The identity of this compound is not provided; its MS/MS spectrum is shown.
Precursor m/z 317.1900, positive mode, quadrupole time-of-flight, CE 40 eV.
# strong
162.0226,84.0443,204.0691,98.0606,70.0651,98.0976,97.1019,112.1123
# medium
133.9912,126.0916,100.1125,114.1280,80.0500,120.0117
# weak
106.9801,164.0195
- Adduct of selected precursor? [M+H]+
- Give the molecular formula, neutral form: C15H28N2O3S
- Assigned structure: CC1CCC(NS(=O)(=O)CC(=O)N(C(C)C)C2CC2)CC1
